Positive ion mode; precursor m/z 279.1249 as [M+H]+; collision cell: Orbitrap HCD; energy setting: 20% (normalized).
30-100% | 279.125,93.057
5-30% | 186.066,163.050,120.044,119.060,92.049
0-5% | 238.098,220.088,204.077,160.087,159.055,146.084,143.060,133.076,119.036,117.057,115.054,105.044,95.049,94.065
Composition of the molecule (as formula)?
C16H14N4O
Predicted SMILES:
CC1=NN(c2ccccc2)C(=O)C1N=Nc1ccccc1
